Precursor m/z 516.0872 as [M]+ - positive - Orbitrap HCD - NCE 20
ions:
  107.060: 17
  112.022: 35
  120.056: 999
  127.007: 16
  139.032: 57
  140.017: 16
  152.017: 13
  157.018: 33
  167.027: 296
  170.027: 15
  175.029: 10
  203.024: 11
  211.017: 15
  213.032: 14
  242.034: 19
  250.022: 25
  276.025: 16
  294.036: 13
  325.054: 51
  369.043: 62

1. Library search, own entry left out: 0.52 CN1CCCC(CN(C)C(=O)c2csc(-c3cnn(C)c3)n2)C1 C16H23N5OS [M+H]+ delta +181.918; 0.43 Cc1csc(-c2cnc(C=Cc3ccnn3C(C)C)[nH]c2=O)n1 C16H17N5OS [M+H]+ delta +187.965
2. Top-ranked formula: C19H18N9O5S2+
3. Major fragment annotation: 369.043 C12H13N6O4S2+; 167.027 C7H7N2OS+; 120.056 C6H6N3+
4. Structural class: Organoheterocyclic compounds > Lactams > Beta lactams
5. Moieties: carboxylic acid, amide, lactam, thioether, imidazole
6. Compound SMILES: C12SCC(C[n+]3ccn4ncccc43)=C(C(=O)O)N1C(=O)C2NC(=O)C(=NOC)c1nsc(N)n1
7. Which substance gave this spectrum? Cefozopran
